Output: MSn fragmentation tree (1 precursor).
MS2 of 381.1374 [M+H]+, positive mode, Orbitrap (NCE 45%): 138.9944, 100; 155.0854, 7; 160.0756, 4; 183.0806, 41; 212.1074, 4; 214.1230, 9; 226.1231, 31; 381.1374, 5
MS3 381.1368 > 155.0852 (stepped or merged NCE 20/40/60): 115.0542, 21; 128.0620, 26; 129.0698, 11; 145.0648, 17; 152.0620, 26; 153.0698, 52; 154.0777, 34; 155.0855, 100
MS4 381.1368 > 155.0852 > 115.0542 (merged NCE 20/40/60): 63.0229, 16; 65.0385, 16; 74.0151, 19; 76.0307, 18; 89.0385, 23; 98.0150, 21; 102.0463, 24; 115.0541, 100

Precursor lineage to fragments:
C22H22ClN2O2+ -(C10H11ClN2O2)-> C12H11+ -(C3H4)-> C9H7+
Question: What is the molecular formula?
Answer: C22H21ClN2O2
Question: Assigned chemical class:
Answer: Benzoyl derivatives
Question: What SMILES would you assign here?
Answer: O=C(c1ccc(Cl)cc1)N1CCC(=Cc2ccc(C3=NCCO3)cc2)CC1
